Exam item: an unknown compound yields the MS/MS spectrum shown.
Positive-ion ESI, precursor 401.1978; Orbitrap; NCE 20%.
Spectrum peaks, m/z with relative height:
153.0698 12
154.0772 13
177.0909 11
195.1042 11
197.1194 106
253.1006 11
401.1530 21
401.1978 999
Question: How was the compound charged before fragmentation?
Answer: [M+H]+
Question: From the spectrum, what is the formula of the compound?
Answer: C21H25FN4O3
Question: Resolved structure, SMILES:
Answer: Cc1ncnc(N2CCN(C(=O)COc3cccc4c3OC(C)(C)C4)CC2)c1F
